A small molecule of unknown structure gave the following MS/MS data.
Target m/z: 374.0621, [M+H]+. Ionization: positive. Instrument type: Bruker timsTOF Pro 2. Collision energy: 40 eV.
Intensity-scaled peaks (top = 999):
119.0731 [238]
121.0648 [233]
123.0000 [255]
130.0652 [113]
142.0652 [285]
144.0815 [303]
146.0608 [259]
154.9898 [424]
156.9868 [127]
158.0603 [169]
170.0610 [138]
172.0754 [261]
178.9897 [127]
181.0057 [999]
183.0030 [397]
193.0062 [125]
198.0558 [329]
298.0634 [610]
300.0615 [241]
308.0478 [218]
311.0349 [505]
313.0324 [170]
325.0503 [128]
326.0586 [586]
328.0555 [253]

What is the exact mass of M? 373.0539
Exercise: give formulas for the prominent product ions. 326.0586 C18H13ClNO3+, 311.0349 C17H10ClNO3+, 298.0634 C17H13ClNO2+, 181.0057 C9H6ClO2+, 146.0608 C9H8NO+
In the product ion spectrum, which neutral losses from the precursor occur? CH4S (methanethiol) to 326.0586
Top-ranked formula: C19H16ClNO3S
Present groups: amide, thioether, benzene ring, aryl chloride
In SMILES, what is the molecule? CSCc1cccc(NC(=O)c2cc(=O)c3cc(Cl)ccc3o2)c1C
